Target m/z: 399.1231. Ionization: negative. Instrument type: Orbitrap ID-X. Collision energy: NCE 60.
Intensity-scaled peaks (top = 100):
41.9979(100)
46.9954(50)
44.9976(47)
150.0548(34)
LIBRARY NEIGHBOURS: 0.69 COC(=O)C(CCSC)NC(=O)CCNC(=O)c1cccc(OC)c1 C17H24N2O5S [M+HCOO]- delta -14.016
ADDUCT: [M+HCOO]-
FORMULA: C16H22N2O5S
DIAGNOSTIC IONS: 41.9979 = cyanate
SMILES: COC(=O)C(CCSC)NC(=O)CNC(=O)c1ccc(OC)cc1
